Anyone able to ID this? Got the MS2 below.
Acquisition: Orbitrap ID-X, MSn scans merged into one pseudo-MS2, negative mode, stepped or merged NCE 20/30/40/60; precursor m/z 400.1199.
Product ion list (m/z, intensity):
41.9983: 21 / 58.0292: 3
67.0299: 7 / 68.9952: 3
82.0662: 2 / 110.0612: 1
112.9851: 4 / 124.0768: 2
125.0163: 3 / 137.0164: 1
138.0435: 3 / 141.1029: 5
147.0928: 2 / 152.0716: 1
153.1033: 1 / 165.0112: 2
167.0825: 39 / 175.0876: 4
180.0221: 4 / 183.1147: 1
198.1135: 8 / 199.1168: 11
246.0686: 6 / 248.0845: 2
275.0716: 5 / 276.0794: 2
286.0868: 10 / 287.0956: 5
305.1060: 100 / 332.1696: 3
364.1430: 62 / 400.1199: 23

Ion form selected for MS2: [M+Cl]-. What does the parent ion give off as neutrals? ClH (hydrogen chloride) to 364.1430. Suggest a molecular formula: C18H24ClN3O3. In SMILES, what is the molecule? CNC(=O)C1(NC(=O)CC(NC(C)=O)c2ccc(Cl)cc2)CCCC1.
